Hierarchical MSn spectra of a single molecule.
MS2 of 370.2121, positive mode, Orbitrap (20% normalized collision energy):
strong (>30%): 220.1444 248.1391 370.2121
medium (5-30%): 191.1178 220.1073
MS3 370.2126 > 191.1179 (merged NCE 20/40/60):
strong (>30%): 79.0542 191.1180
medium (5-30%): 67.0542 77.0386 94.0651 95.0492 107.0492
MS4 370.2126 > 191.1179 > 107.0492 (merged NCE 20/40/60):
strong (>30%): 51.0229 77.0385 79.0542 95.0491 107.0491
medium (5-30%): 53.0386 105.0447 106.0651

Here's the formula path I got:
C21H28N3O3+ -(C10H13NO2)-> C11H15N2O+ -(C4H8N2)-> C7H7O+
Question: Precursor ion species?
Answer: [M+H]+
Question: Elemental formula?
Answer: C21H27N3O3
Question: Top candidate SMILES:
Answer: Cc1ccc(C)c(OCC(=O)N2CCC3CCC32c2nnc(C(C)C)o2)c1
